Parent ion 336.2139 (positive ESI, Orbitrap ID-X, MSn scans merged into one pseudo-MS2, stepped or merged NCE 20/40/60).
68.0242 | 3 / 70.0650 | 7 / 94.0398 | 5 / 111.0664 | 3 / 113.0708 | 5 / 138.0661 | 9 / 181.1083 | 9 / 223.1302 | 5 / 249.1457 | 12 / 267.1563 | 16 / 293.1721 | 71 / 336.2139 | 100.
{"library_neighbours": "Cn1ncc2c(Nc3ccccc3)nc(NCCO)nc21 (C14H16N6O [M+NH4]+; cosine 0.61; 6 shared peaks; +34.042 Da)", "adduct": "[M+H]+", "candidate_formulas": "C15H33N3OS2 (+0.4 ppm), C15H25N7O2 (-1.0 ppm), C17H28F3NO2 (-1.8 ppm), C14H29N3O6 (+2.9 ppm), C12H26FN7O3 (-4.5 ppm); 9 CHNOPSFCl formulas within 5 ppm", "formula": "C15H25N7O2", "rdbe": "7", "groups": "secondary amine; piperazine; morpholine", "smiles": "N1CCN(c2nc(N3CCOCC3)nc(N3CCOCC3)n2)CC1"}
